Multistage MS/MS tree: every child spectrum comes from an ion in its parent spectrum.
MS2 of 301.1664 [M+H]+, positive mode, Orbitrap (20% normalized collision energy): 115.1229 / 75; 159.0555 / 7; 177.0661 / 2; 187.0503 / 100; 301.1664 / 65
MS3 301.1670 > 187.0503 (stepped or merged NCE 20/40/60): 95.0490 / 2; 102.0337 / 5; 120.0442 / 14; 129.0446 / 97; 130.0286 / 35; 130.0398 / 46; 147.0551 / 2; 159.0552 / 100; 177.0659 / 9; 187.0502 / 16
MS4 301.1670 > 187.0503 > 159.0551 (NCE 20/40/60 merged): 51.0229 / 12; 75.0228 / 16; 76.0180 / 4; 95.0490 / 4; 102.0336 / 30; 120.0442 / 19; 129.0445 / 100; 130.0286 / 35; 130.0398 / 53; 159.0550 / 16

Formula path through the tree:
C16H21N4O2+ -(C6H14N2)-> C10H7N2O2+ -(CO)-> C9H7N2O+
- Identify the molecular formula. C16H20N4O2
- Assigned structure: CCN1CCN(C(=O)Cn2cnc3ccccc3c2=O)CC1
